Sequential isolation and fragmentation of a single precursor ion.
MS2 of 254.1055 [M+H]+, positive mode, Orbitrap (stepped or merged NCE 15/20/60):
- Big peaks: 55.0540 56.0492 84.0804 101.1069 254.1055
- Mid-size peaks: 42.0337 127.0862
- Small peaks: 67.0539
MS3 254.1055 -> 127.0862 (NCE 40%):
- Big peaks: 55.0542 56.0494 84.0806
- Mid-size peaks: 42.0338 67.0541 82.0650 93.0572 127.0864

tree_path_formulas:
C12H17ClN3O+ -(C6H6ClN)-> C6H11N2O+
formula	C12H16ClN3O
smiles	O=C(Nc1cccc(Cl)c1)NC1CCNCC1
